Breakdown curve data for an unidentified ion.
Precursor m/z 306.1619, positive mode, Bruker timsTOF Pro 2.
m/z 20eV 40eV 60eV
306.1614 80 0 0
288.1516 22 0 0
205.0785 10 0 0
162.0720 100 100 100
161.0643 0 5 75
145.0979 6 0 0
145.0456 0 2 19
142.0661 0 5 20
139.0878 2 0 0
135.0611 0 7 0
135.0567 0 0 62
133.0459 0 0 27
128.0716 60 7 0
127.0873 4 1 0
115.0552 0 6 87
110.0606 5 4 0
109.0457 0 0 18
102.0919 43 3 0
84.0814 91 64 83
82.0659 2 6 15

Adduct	[M+H]+
Formula	C16H20FN3O2
Smiles	CC1(O)CCN(C(=O)NCCc2c[nH]c3cc(F)ccc23)C1
